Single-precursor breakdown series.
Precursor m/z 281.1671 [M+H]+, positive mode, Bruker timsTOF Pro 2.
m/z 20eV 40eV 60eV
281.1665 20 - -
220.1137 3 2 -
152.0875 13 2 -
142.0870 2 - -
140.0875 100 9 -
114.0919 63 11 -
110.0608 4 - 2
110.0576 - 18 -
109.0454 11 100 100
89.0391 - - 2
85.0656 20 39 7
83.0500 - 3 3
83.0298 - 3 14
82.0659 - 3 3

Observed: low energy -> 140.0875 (C8H11FN+) base peak; high energy -> 109.0454 (C7H6F+) base peak.
{"fragments": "152.0875 C9H11FN+, 140.0875 C8H11FN+, 114.0919 C6H12NO+, 109.0454 C7H6F+, 85.0656 C5H9O+", "formula": "C15H21FN2O2", "smiles": "COC1(C(=O)N(C)Cc2ccccc2F)CCNCC1"}
